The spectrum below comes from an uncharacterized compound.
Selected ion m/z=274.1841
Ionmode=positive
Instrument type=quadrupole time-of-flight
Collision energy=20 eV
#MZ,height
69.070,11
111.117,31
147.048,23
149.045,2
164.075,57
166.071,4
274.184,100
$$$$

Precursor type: [M+H]+. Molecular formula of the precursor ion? C14H28NO2S+. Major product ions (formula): 164.075 C6H14NO2S+, 147.048 C6H11O2S+, 111.117 C8H15+. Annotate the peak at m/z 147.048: C6H11O2S+. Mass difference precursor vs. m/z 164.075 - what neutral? C8H14. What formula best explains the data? C14H27NO2S. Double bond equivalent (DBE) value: 2. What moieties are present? sulfone; secondary amine. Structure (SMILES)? CCC1CCCCC1NCC1CCS(=O)(=O)CC1.
